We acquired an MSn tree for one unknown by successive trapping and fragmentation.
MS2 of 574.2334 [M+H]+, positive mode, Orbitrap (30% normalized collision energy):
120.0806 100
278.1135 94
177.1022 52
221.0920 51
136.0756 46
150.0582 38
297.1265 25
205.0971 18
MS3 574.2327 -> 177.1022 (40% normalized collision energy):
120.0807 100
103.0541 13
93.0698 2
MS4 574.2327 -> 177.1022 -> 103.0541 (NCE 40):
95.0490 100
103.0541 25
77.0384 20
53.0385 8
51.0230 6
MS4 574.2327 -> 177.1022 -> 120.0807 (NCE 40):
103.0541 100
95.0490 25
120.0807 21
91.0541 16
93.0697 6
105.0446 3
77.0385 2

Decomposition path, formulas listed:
C27H36N5O7S+ -(C17H23N3O6S)-> C10H13N2O+ -(C2H6N2O)-> C8H7+
C27H36N5O7S+ -(C17H23N3O6S)-> C10H13N2O+ -(C2H3NO)-> C8H10N+
Deduce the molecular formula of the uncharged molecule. C27H35N5O7S
Biosynthetic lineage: Amino acids and Peptides > Small peptides > Tripeptides
Structure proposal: c1cccc(CC(NC(=O)CNC(=O)CNC(=O)C(N)Cc2ccc(O)cc2)C(=O)NC(CCSC)C(=O)O)c1
Chemical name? MET-enkephalin
